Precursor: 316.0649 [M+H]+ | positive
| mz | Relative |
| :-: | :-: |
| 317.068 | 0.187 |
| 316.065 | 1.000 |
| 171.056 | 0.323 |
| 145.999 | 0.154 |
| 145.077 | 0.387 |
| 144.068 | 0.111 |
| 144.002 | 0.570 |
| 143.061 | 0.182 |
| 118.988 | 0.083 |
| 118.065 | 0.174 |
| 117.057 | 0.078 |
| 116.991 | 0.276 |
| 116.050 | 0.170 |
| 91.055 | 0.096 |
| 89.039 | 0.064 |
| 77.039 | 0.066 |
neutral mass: 315.0575
formula: C16H11ClFN3O
precursor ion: C16H12ClFN3O+
fragments: 171.056 C10H7N2O+, 145.077 C9H9N2+, 144.002 C6H4ClFN+
diagnostic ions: 77.039 = phenyl
smiles: O=C(Nc1ccc(Cl)cc1F)c1ccc(-n2cccn2)cc1
name: N-(4-chloro-2-fluorophenyl)-4-(1H-pyrazol-1-yl)benzamide
instrument: Bruker timsTOF Pro 2
collision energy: 20/40/60 eV combined
ccs: 180.5
